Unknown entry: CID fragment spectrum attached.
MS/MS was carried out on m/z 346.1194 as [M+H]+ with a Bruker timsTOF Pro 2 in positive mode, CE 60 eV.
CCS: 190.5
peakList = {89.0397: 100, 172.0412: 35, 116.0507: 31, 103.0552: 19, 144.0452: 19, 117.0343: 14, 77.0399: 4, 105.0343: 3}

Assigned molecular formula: C20H15N3O3. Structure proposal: O=C(NCc1ncc(-c2ccccc2)o1)c1ccc(-c2cnco2)cc1.
